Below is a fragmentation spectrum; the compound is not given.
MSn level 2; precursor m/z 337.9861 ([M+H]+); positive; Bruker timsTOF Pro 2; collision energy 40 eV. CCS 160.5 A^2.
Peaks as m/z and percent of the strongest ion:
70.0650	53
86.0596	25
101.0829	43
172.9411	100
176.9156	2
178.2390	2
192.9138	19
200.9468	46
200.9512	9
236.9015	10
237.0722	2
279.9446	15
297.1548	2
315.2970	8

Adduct [M+H]+ -> M = 337.9861 - 1.0073 = 336.9788 Da
Elemental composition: C11H13BrFNO3S, +1.4 ppm, RDBE 5.
Consistent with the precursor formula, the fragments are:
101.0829 C5H11NO+, loss of C6H3BrFO2S
86.0596 C4H8NO+, loss of C7H6BrFO2S
70.0650 C4H8N+, loss of C7H6BrFO3S
These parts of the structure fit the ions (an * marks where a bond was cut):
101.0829 *N1CCOC(C)C1
86.0596 *C1CN(*)CCO1
Assigned: 4-(3-bromo-4-fluorobenzenesulfonyl)-2-methylmorpholine / C11H13BrFNO3S / CC1CN(S(=O)(=O)c2ccc(F)c(Br)c2)CCO1
